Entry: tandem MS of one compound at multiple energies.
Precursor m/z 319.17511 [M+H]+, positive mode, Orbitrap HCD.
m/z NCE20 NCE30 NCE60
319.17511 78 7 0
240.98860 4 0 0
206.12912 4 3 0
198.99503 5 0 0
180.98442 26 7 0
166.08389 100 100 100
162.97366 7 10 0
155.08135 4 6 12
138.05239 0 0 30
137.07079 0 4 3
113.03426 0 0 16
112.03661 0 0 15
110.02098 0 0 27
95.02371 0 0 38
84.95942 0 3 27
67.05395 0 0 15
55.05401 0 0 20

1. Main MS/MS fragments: 166.08389 C7H11F3N+; 138.05239 C5H7F3N+; 112.03661 C3H5F3N+; 110.02098 C3H3F3N+; 95.02371 C4H3N2O+; 67.05395 C5H7+; 55.05401 C4H7+
2. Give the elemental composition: C14H21F3N4O
3. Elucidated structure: CC(C)n1ccc(C(=O)NC2CCCN(CC(F)(F)F)C2)n1
